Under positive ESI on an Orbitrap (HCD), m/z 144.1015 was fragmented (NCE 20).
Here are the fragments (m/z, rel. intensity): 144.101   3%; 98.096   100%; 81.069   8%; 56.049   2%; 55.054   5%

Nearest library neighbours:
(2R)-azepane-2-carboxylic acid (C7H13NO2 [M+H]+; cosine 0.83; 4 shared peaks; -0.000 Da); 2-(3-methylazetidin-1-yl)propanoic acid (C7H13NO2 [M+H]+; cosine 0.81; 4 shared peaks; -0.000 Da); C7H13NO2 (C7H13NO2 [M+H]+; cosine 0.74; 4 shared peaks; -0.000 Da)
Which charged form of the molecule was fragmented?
[M+H]+
Give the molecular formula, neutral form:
C7H13NO2
Compute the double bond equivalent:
2
Molecular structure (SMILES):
O=C(O)C(N)CC1CCC1
